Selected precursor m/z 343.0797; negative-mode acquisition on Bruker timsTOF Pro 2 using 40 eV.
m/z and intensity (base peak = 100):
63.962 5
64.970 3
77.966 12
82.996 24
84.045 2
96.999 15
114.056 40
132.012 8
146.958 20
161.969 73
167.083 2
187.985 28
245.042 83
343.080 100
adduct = [M-H]-
neutral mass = 344.0864
formula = C14H20N2O4S2
rdbe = 6
groups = amide, sulfonamide, piperidine, thiophene
smiles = O=C(C1CCCO1)N1CCC(NS(=O)(=O)c2cccs2)CC1
